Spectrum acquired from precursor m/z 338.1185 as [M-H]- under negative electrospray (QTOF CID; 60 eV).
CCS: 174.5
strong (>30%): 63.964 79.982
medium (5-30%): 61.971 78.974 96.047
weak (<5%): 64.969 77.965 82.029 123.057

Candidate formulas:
C15H21N3O4S (+1.5 ppm), C18H18ClN5 (+2.1 ppm), C13H23F2N3OS2 (+2.1 ppm); 59 CHNOPSFCl formulas within 10 ppm
Which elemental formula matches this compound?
C15H21N3O4S
Main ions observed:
123.057 C6H7N2O-, 96.047 C5H6NO-, 79.982 H2NO2S-, 78.974 HNO2S-, 77.965 NO2S-, 63.964 O2S-, 61.971 NOS-
Tentative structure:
C1(c2ccco2)CCCN1S(=O)(=O)NC(C)c1c(C)noc1C
Proper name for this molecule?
N-[1-(3,5-dimethyl-1,2-oxazol-4-yl)ethyl]-2-(furan-2-yl)pyrrolidine-1-sulfonamide
